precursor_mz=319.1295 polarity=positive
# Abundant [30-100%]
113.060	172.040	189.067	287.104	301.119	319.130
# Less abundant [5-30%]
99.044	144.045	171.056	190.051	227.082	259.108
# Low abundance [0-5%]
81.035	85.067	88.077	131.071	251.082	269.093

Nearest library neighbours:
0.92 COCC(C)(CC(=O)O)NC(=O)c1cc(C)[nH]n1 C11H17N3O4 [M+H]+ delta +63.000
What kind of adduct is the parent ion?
[M+H]+
Give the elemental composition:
C16H18N2O5
Formula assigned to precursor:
C16H19N2O5+
Tentative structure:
COCC(C)(CC(=O)O)NC(=O)c1cc2ccccc2c(=O)[nH]1
Which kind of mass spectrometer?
Bruker timsTOF Pro 2
Which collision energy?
20 eV
